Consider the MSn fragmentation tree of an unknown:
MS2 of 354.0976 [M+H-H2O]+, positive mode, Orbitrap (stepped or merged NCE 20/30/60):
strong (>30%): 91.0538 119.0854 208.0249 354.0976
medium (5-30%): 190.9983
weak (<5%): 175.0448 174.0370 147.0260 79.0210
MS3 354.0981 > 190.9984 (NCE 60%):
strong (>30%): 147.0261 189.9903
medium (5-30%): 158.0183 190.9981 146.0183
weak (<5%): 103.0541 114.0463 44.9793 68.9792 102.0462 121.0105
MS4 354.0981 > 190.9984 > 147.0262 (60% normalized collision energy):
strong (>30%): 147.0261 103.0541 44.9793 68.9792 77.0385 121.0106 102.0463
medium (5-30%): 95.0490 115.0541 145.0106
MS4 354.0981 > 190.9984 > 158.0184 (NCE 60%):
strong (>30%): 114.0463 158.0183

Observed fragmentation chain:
C20H20NOS2+ -(C10H13NO)-> C10H7S2+ -(CS)-> C9H7S+
C20H20NOS2+ -(C10H13NO)-> C10H7S2+ -(HS)-> C10H6S+
{"formula": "C20H21NO2S2", "smiles": "CCC(C(=O)NCc1ccc(C(O)c2ccsc2)s1)c1ccccc1"}
